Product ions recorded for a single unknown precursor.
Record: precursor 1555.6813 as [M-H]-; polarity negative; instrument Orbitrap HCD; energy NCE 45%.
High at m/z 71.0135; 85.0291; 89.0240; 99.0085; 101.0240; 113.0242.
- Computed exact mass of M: 1556.6882
- Precursor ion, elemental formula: C71H111O37-
- Write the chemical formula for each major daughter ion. 113.0242 C5H5O3-; 101.0240 C4H5O3-; 99.0085 C4H3O3-; 85.0291 C4H5O2-; 71.0135 C3H3O2-
- Calculated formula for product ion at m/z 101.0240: C4H5O3-
- What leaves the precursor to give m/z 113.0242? C66H106O34
- Characteristic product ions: 113.0242 = hexuronic-acid or hexose ring fragment
- Candidate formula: C71H112O37
- Ring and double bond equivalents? 16
- Compound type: Prenol lipids / Terpene glycosides
- NP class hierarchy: Terpenoids / Triterpenoids
- Identify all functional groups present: carboxylic acid; ester; aldehyde; alcohol; glycoside
- Predicted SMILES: CC1OC(OC2C(C)OC(OC(=O)C34CCC(C)(C)CC3C3=CCC5C6(C)CCC(OC7OC(C(=O)O)C(O)C(O)C7OC7OC(CO)C(O)C(O)C7O)C(C)(C=O)C6CCC5(C)C3(C)CC4O)C(OC3OC(C)C(OC4OCC(O)C(OC5OC(CO)C(O)C(O)C5O)C4O)C(O)C3O)C2O)C(O)C(O)C1O
